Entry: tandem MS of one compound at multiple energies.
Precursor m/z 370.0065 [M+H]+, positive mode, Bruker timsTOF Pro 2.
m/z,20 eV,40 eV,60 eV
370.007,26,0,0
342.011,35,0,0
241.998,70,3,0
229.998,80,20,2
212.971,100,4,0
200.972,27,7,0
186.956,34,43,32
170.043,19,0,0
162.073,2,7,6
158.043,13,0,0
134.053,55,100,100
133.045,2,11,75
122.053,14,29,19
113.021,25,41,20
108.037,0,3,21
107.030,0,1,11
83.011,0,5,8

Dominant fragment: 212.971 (C9H7BrF+) at low energy, 134.053 (C9H7F+) at high energy.
{"fragments": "342.011 C12H13BrF4NO+; 229.998 C9H10BrFN+; 212.971 C9H7BrF+; 200.972 C8H7BrF+; 186.956 C7H5BrF+; 170.043 C5H7F3NO2+; 158.043 C4H7F3NO2+; 134.053 C9H7F+", "formula": "C13H12BrF4NO2", "smiles": "C(OCC(=O)NC1CC1c1ccc(Br)c(F)c1)C(F)(F)F"}
